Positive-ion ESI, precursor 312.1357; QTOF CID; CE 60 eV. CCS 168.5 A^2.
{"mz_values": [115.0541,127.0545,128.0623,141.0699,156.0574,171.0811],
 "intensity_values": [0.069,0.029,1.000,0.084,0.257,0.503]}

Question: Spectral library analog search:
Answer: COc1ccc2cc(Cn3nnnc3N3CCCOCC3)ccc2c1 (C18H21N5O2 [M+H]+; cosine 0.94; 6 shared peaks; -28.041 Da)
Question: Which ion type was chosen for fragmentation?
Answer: [M+H]+
Question: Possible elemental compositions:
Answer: C16H22ClNO3 (-1.3 ppm), C15H14FN7 (-3.4 ppm), C9H19ClFN7O2 (+3.7 ppm), C17H17N3O3 (+4.6 ppm); 35 CHNOPSFCl formulas within 10 ppm
Question: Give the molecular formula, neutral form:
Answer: C17H17N3O3
Question: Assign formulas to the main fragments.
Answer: 171.0811 C12H11O+; 141.0699 C11H9+; 128.0623 C10H8+; 115.0541 C9H7+
Question: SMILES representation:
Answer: COc1ccc2cccc(CC(=O)NC(C)c3ncon3)c2c1
Question: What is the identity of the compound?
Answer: 2-(7-methoxynaphthalen-1-yl)-N-[1-(1,2,4-oxadiazol-3-yl)ethyl]acetamide
